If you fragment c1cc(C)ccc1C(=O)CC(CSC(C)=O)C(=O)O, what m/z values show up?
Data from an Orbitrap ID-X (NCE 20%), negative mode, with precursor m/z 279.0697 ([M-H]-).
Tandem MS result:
BIG PEAKS, over 30% | 59.013 [C2H3O2-], 74.991 [C2H3OS-]
MID-SIZE PEAKS, 5 to 30% | 151.022, 159.081 [C11H11O-], 173.060 [C11H9O2-], 237.058 [C12H13O3S-]
SMALL PEAKS, up to 5% | 203.070 [C12H11O3-]
